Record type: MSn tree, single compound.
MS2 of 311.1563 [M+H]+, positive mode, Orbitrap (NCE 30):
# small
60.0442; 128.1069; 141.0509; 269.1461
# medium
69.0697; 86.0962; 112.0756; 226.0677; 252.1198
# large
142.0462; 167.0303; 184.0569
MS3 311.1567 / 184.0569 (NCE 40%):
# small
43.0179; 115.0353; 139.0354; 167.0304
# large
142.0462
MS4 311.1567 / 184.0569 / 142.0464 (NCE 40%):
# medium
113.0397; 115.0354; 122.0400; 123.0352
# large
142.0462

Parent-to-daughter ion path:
C16H21F2N2O2+, minus C7H13NO gives C9H8F2NO+, minus C2H2O gives C7H6F2N+
Q: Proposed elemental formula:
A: C16H20F2N2O2
Q: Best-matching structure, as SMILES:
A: CC(=O)NC(CC(=O)NC1CCCC1)c1c(F)cccc1F
